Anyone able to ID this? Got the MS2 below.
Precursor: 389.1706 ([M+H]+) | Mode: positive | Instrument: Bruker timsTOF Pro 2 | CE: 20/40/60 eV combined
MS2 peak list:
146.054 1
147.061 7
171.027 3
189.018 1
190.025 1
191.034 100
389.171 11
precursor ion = C21H26FN2O2S+
formula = C21H25FN2O2S
smiles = O=C(CN1CCOC2CCCCC21)NC(c1ccc(F)cc1)c1cccs1
